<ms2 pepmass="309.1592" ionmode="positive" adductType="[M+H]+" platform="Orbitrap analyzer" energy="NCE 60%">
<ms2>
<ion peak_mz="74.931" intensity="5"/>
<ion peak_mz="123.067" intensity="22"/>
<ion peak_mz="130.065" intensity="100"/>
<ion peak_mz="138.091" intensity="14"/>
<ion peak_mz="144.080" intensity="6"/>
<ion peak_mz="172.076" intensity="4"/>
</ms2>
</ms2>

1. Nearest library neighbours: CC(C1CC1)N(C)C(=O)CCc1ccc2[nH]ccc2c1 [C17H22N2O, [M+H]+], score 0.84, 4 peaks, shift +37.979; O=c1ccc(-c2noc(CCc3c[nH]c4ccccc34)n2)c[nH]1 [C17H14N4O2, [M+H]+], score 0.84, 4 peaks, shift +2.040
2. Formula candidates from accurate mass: C9H18F2N8O2 (-0.5 ppm), C19H20N2O2 (-1.8 ppm), C12H20N8S (-4.0 ppm), C12H25FN4S2 (+4.7 ppm); 14 CHNOPSFCl formulas within 5 ppm
3. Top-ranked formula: C19H20N2O2
4. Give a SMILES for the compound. c1ccc2[nH]ccc2c1CCC(=O)Nc1cc(C)ccc1OC
5. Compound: 3-(1H-INDOL-4-YL)-N-(2-METHOXY-5-METHYLPHENYL)PROPANAMIDE
